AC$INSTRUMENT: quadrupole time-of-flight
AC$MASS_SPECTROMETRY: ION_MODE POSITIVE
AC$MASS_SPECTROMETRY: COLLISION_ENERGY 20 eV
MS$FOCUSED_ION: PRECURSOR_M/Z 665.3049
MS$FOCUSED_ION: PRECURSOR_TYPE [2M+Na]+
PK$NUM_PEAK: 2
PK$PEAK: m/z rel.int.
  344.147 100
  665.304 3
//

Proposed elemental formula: C17H23NO5
Q: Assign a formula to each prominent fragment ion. 344.147 C17H23NNaO5+
